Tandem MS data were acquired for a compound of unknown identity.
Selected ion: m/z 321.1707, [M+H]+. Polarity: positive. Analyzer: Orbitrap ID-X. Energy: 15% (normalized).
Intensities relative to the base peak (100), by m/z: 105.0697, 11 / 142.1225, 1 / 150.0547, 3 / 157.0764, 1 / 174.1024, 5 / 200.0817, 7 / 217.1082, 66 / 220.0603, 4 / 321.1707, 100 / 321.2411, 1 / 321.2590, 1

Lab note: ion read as [M+H]+, so M = 321.1707 - 1.0073 = 320.1634 Da.
How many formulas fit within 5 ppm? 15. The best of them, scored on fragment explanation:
C9H18F2N10O +0.3 ppm, 93%
C19H20N4O -0.9 ppm, 93%
C11H22ClFN8 -1.8 ppm, 87%
C16H21FN4O2 -4.5 ppm, 96%
Candidate C19H20N4O preferred (-0.9 ppm, RDBE 12); candidates such as C16H21FN4O2 achieve the same coverage only with more heteroatom kinds.
Here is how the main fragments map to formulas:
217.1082 C11H13N4O+, loss of C8H8
200.0817 C11H10N3O+, loss of C8H11N
174.1024 C10H12N3+, loss of C9H9NO
105.0697 C8H9+, loss of C11H12N4O
Bond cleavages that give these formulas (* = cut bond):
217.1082 *NC(=O)NCc1ccccc1-n1ccnc1
200.0817 *C(=O)NCc1ccccc1-n1ccnc1
174.1024 *NCc1ccccc1-n1ccnc1
105.0697 *C(C)c1ccccc1
Hence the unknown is N(C(=O)NCc1ccccc1-n1ccnc1)C(C)c1ccccc1, corresponding to C19H20N4O.
